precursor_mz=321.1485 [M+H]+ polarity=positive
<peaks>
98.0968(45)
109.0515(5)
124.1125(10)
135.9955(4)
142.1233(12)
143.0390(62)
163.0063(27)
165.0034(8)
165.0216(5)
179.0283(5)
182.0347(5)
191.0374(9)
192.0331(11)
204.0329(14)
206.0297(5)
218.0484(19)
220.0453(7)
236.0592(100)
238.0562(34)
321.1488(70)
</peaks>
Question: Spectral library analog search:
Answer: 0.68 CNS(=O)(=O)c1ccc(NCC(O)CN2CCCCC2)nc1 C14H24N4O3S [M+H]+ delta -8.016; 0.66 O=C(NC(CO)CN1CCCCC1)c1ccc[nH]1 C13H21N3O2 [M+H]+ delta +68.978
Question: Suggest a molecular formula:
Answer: C16H21ClN4O
Question: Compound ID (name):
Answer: 2-[(6-chloroquinoxalin-2-yl)amino]-3-(piperidin-1-yl)propan-1-ol
Question: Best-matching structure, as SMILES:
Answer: OCC(CN1CCCCC1)Nc1cnc2cc(Cl)ccc2n1
Question: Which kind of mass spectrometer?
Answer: Bruker timsTOF Pro 2
Question: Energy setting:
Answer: 20/40/60 eV combined
Question: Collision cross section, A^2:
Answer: 175.7
